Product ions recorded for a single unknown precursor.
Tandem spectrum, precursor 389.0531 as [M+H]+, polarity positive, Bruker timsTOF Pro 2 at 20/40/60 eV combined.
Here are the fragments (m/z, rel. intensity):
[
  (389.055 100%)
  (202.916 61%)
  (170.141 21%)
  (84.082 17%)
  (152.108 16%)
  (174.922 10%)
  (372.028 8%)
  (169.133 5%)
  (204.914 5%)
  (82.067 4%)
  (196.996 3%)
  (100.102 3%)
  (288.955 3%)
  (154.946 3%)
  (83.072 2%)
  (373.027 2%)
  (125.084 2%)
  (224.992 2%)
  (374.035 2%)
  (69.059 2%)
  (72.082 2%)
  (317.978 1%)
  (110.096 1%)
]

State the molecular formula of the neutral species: C15H21BrN2O3S
SMILES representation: CC(C)(C(=O)N1CCCC(N)C1)S(=O)(=O)c1ccc(Br)cc1
Molecule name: 1-(3-aminopiperidin-1-yl)-2-(4-bromobenzenesulfonyl)-2-methylpropan-1-one
